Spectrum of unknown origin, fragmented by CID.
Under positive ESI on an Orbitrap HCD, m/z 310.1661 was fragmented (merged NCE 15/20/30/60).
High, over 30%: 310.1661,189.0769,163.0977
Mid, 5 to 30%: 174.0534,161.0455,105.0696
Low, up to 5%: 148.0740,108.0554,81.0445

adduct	[M+H]+
formula	C17H19N5O
rdbe	11
smiles	c1ccn2nc(CC)nc2c1NC(=O)NCCc1ccccc1
name	3-{2-ETHYL-[1,2,4]TRIAZOLO[1,5-A]PYRIDIN-8-YL}-1-(2-PHENYLETHYL)UREA
